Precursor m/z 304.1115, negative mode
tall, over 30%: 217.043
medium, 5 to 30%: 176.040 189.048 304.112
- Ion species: [M-H]-
- Formula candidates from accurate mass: C8H16FN9OS (+1.7 ppm), C16H20NO3P (+2.3 ppm), C15H19N3O2S (-3.3 ppm); 20 CHNOPSFCl formulas within 5 ppm
- Which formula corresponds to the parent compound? C15H19N3O2S
- Calc. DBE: 8
- Top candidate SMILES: Cc1ccc2[nH]c(SCC(=O)N3CCOCC3)nc2c1C
- Which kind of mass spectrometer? Orbitrap ID-X
- Energy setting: NCE 30
